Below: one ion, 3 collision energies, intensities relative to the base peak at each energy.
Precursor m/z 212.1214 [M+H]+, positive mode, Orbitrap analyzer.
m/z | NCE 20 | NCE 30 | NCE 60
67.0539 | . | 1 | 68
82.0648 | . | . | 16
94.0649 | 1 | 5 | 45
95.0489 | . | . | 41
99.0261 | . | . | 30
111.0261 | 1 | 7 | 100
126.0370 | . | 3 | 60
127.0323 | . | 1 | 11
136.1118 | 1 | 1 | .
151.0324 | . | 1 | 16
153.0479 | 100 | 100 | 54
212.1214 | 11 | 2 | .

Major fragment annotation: 153.0479 C7H9N2S+, 151.0324 C7H7N2S+, 127.0323 C5H7N2S+, 126.0370 C6H8NS+, 82.0648 C5H8N+, 67.0539 C5H7+. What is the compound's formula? C10H17N3S. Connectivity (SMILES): C(C)CNC1CCc2nc(N)sc2C1.
